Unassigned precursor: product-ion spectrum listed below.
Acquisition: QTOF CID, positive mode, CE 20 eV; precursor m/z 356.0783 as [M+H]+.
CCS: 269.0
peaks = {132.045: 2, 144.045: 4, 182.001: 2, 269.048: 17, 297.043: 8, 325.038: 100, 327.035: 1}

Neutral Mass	355.0724
Neutral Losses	CH5N (methylamine) to 325.038
Formula	C18H14ClN3O3
Smiles	CNC(=O)c1ccc(Cl)cc1NC(=O)c1cc(-c2ccccc2)no1
